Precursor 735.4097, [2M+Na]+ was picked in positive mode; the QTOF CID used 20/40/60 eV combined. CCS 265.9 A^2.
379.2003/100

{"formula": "C21H28N2O3", "fragments": "379.2003 C21H28N2NaO3+"}
